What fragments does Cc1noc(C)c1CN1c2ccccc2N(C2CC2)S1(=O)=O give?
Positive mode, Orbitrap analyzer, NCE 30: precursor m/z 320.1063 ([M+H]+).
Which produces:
68.0491 (27), 110.0597 (100), 116.0492 (24), 119.0601 (81), 130.0649 (28), 133.0758 (32), 144.0806 (21), 159.0915 (60), 169.0760 (21), 171.0917 (57), 172.0758 (32), 195.0917 (24), 196.0995 (34), 197.1075 (31), 211.0869 (49), 239.1184 (24)
